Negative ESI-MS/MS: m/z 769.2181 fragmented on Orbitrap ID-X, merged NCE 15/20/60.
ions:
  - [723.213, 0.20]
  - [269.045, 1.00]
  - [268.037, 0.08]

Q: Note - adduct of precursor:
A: [M+HCOO]-
Q: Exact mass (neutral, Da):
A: 724.2215
Q: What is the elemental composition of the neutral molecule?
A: C33H40O18
Q: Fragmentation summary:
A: 723.213 C33H39O18-, 269.045 C15H9O5-, 268.037 C15H8O5-
Q: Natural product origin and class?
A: Shikimates and Phenylpropanoids; Flavonoids; Flavones
Q: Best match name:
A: Ligustroflavone
Q: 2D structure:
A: C1(OCC2OC(Oc3cc(O)c4c(=O)cc(-c5ccc(O)cc5)oc4c3)C(OC3OC(C)C(O)C(O)C3O)C(O)C2O)OC(C)C(O)C(O)C1O
Q: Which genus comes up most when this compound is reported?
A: Ligustrum
